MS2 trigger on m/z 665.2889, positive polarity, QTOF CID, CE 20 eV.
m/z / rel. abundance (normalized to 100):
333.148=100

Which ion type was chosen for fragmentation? [2M+H]+
From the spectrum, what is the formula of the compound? C17H21ClN4O
